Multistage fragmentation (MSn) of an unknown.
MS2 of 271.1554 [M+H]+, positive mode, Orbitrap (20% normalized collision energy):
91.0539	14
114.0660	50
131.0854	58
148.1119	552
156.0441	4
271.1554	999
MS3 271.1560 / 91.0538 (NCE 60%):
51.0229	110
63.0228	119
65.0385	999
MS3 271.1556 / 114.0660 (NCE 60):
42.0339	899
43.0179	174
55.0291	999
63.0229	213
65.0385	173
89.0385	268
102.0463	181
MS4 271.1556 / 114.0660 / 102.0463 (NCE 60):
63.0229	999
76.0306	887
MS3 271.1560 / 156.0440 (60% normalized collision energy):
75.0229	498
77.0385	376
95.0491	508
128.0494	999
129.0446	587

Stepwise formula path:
C15H19N4O+, minus C8H12N4O gives C7H7+
C15H19N4O+, minus C5H13N3 gives C10H6NO+
What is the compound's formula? C15H18N4O. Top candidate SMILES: Cc1nc(CC(=O)N2Cc3ccccc3CC2C)n[nH]1.
